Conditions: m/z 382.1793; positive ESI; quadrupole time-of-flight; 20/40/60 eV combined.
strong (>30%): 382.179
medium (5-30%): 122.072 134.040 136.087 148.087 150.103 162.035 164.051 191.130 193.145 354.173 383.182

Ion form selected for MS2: [M+H]+. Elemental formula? C19H20FN7O. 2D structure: Cc1ccc(N2CCCN(C(=O)c3cn(-c4ccc(F)cc4)nn3)CC2)nn1. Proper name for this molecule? 1-[1-(4-fluorophenyl)-1H-1,2,3-triazole-4-carbonyl]-4-(6-methylpyridazin-3-yl)-1,4-diazepane.
